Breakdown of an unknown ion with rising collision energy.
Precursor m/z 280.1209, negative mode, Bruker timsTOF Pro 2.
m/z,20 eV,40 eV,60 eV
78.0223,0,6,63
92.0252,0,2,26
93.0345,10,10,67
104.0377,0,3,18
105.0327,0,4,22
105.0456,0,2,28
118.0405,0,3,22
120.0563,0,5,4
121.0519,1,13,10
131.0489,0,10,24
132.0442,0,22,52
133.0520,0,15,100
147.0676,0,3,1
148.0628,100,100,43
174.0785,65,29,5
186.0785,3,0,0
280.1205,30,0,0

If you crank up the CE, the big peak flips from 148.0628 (C6H6N5-) to 133.0520 (C6H5N4-).
Adduct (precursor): [M-H]-. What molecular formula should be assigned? C15H15N5O. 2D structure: Cc1nnc2ccc(NCC3Cc4ccccc4O3)nn12.
